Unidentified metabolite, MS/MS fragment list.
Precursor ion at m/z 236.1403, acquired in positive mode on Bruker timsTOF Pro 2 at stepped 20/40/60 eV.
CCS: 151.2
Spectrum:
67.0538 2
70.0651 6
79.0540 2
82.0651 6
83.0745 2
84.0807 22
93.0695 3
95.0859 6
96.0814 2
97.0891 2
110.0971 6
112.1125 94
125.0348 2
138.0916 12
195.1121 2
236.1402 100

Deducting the [M+H-H2O]+ adduct from the precursor gives 236.1403 + 17.0033 = 253.1436 Da.
Formula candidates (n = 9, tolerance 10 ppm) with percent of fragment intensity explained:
C9H20FN3O4 -0.8 ppm, 87%
C12H19N3O3 +3.7 ppm, 99%
C7H20ClN7O +7.1 ppm, 89%
The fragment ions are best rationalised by C12H19N3O3 (delta +3.7 ppm, RDBE 5).
Annotated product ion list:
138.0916 C8H12NO+, loss of C4H6N2O
112.1125 C7H14N+, loss of C5H4N2O2
110.0971 C7H12N+, loss of C5H6N2O2
95.0859 C7H11+, loss of C5H7N3O2
84.0807 C5H10N+, loss of C7H8N2O2; tetrahydropyridinium (piperidine type)
82.0651 C5H8N+, loss of C7H10N2O2
70.0651 C4H8N+, loss of C8H10N2O2
Everything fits c1(NC(=O)N2CCCCC2C(C)O)conc1C, a C12H19N3O3 molecule.
